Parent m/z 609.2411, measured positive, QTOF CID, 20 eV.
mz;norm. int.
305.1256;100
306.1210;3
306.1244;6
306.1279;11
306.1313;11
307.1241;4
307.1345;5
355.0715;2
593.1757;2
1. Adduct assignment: [2M+H]+
2. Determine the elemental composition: C14H16N4O4
